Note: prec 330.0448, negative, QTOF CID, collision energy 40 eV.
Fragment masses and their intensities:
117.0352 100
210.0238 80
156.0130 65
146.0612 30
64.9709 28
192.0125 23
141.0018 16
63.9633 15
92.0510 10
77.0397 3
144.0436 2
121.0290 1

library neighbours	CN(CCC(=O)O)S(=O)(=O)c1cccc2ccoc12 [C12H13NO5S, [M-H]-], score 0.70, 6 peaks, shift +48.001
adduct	[M-H]-
formula	C16H13NO5S
precursor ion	C16H12NO5S-
smiles	O=C(O)c1cccc(S(=O)(=O)NCc2cc3ccccc3o2)c1
